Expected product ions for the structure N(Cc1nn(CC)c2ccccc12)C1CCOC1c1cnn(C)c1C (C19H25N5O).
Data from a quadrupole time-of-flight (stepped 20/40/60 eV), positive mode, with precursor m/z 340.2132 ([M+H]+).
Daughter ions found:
≤ 5 %	165.1027 [C9H13N2O+] 267.1607 322.2031 [C19H24N5+] 340.2135 [C19H26N5O+]
5–30 %	77.0392 [C6H5+] 104.0501 [C7H6N+] 109.0766 [C6H9N2+]
> 30 %	131.0608 [C8H7N2+] 159.0923 [C10H11N2+]
Collision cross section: 179.5
